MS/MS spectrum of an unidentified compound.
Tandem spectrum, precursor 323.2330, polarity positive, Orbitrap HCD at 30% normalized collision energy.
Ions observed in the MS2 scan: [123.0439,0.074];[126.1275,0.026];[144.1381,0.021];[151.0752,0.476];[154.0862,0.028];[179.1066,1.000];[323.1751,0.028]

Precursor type [M+H]+; M(neutral) = 323.2330 - 1.0073 = 322.2257 Da.
Filtering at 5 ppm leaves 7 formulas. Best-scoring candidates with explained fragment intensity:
C18H30N2O3 +0.3 ppm, 100%
C11H30N8OS -1.9 ppm, 3%
C13H31ClN6O +2.9 ppm, 64%
C15H31FN2O4 -3.3 ppm, 3%
C12H31N6O2P +3.5 ppm, 3%
Formula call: C18H30N2O3 | +0.3 ppm | RDBE 5
Reading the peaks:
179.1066 C11H15O2+, loss of C7H16N2O
151.0752 C9H11O2+, loss of C9H20N2O
The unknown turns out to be N-(3,4-diethoxybenzyl)-N-[3-(4-morpholinyl)propyl]amine; its formula is C18H30N2O3 and its SMILES is CCOc1ccc(CNCCCN2CCOCC2)cc1OCC.
